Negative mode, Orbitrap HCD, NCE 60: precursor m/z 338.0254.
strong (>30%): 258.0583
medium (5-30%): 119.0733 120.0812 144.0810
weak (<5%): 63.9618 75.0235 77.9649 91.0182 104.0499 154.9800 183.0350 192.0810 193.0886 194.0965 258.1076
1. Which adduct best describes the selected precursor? [M-H]-
2. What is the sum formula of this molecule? C15H14ClNO4S
3. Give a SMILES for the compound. Cc1ccc(NS(=O)(=O)c2ccc(Cl)c(C(=O)O)c2)cc1C
